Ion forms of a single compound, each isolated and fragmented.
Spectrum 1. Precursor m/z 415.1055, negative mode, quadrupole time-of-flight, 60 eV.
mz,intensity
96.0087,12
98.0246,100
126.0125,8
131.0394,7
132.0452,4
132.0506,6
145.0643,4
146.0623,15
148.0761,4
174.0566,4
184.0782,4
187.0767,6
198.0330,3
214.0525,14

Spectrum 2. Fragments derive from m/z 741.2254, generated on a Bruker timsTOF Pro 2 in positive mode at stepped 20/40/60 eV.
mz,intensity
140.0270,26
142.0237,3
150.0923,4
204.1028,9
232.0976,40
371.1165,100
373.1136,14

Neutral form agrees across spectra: 370.1073 from 415.1055 as [M+HCOO]-, 370.1091 from 741.2254 as [2M+H]+.
- Give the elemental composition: C20H19ClN2O3
- Identify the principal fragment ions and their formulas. from the [M+HCOO]- precursor, 214.0525 C12H8NO3-; 146.0623 C9H8NO-; 126.0125 C6H5ClN-; 98.0246 C4H4NO2-; 96.0087 C4H2NO2-
- Which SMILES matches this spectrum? O=C(C1CC(=O)N(c2ccccc2Cl)C1)N1CCc2c(O)cccc2C1
